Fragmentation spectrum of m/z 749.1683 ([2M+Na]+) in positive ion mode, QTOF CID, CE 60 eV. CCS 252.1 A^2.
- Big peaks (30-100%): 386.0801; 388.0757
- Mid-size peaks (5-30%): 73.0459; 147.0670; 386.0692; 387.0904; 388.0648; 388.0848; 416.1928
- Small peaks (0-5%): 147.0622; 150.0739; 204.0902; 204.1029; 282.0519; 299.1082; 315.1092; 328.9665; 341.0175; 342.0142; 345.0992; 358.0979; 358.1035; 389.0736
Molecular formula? C16H15ClFN5O2. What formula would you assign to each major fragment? 147.0670 C7H7N4+. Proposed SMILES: c1nn(C)c2ncn(CC(=O)N(C)Cc3c(F)cccc3Cl)c(=O)c12.
